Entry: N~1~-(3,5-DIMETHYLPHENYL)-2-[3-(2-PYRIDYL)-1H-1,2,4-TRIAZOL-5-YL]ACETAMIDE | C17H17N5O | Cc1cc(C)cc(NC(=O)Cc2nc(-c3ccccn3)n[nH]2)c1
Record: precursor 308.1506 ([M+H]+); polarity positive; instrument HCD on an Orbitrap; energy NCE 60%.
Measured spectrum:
83.0235 (2), 96.0439 (4), 104.0490 (12, C7H6N+), 105.0443 (35), 107.0725 (5, C7H9N+), 122.0960 (16, C8H12N+), 131.0600 (100), 148.0754 (3, C9H10NO+), 187.0614 (25, C9H7N4O+)
